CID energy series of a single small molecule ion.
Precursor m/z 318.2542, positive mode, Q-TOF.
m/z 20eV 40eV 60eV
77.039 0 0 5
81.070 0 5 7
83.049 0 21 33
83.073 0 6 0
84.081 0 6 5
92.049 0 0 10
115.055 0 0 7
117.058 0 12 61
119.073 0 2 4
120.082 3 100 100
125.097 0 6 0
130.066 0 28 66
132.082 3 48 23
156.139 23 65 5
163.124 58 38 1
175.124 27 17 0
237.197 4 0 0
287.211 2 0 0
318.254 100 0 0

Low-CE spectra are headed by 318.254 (C19H32N3O+); high-CE spectra are headed by 120.082 (C8H10N+).
Which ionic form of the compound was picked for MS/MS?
[M+H]+
Fragmentation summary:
175.124 C11H15N2+; 163.124 C10H15N2+; 156.139 C9H18NO+; 132.082 C9H10N+; 130.066 C9H8N+; 120.082 C8H10N+; 117.058 C8H7N+; 92.049 C6H6N+
Anyone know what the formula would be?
C19H31N3O
Putative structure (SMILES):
CC(CC1CCOCC1)NCC1CCN(C)C1c1cccnc1
Identify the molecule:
{[(2R,3S)-1-methyl-2-(pyridin-3-yl)pyrrolidin-3-yl]methyl}[1-(oxan-4-yl)propan-2-yl]amine
